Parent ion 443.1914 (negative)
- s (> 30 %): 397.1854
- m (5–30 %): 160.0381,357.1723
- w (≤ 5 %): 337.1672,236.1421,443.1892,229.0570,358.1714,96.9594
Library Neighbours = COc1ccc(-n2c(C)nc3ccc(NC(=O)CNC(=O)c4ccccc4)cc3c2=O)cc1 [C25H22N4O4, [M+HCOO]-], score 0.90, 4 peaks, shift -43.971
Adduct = [M+HCOO]-
Neutral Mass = 398.1930
Formula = C19H25F3N4O2
Fragments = 397.1854 C19H24F3N4O2-; 357.1723 C19H22FN4O2-; 337.1672 C19H21N4O2-; 160.0381 C7H5F3N-
Smiles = Cc1ncc(C(F)(F)F)cc1C(=O)N1CCN(C2(C(N)=O)CCCCC2)CC1
Instrument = Bruker timsTOF Pro 2
Collision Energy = 20/40/60 eV combined
Ccs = 202.3
